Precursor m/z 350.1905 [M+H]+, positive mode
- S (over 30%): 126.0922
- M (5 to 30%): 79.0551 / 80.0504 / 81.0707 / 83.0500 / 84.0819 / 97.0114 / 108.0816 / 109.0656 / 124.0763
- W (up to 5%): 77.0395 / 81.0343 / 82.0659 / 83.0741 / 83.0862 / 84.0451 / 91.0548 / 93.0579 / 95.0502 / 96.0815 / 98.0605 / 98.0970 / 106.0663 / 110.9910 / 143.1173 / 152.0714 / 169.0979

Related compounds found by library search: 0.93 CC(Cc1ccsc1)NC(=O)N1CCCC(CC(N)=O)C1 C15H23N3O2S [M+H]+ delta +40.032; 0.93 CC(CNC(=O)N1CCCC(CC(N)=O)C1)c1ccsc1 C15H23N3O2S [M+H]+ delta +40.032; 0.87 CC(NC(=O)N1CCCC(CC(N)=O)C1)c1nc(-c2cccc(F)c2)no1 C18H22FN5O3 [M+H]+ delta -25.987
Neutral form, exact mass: 349.1824
Formula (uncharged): C18H27N3O2S
Q: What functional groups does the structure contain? amide; urea; piperidine; thiophene
Proposed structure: NC(=O)CC1CCCN(C(=O)NCC2(c3cccs3)CCCC2)C1
Which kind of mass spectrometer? Bruker timsTOF Pro 2
Which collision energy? 60 eV
Collision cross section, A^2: 180.4
